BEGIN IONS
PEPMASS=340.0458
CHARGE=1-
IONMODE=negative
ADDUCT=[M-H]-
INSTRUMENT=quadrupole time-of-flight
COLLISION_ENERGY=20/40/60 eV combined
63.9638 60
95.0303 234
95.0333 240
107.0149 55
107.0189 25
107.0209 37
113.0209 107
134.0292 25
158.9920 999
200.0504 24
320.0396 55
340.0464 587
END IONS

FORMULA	C15H13F2NO4S
SMILES	O=S(=O)(NCc1ccc2c(c1)OCCO2)c1ccc(F)cc1F
NAME	N-[(2,3-dihydro-1,4-benzodioxin-6-yl)methyl]-2,4-difluorobenzene-1-sulfonamide
